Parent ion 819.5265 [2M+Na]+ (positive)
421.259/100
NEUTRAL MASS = 398.2682
FORMULA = C23H34N4O2
INSTRUMENT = Bruker timsTOF Pro 2
COLLISION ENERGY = 60 eV
CCS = 288.1
